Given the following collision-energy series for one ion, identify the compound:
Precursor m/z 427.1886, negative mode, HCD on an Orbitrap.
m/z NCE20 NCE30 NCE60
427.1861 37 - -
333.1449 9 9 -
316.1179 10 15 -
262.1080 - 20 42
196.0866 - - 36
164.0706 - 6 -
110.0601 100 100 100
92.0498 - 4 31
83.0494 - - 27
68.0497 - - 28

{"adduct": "[M-H]-", "fragments": "316.1179 C18H14N5O-", "formula": "C24H24N6O2", "smiles": "Cc1ccc(CNC(=O)CCc2nnc3c4cc(-c5ccc(C)c(C)c5)nn4ccn23)o1"}
